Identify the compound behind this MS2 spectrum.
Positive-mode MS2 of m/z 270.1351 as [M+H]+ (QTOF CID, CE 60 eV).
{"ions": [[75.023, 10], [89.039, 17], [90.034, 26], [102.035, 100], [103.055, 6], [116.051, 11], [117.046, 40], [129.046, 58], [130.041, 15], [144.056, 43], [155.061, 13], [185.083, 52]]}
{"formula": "C14H15N5O", "smiles": "CCC(C(N)=O)n1c(C)nnc1-c1cccc(C#N)c1"}
